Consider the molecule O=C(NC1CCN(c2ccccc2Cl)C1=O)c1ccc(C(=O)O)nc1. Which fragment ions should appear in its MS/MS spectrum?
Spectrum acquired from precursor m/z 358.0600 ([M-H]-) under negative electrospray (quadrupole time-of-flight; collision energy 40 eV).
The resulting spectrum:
235.0316(2)
207.0531(5)
207.0336(32) = C10H8ClN2O-
187.0537(3)
147.0570(11) = C8H7N2O-
126.0118(100) = C6H5ClN-
104.0382(11) = C6H4N2-
78.0355(5) = C5H4N-
CCS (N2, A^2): 194.0
